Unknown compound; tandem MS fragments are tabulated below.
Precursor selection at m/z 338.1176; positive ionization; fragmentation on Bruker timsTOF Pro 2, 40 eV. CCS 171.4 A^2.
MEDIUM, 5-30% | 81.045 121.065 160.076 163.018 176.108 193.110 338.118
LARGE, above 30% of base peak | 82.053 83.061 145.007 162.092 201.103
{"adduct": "[M+H]+", "precursor_ion": "C15H20N3O4S+", "fragments": "193.110 C11H15NO2+; 162.092 C10H12NO+; 160.076 C10H10NO+; 145.007 C4H5N2O2S+; 121.065 C8H9O+; 83.061 C4H7N2+; 82.053 C4H6N2+; 81.045 C4H5N2+", "formula": "C15H19N3O4S", "smiles": "COc1cccc(C2CN(S(=O)(=O)c3cn(C)cn3)CCO2)c1"}
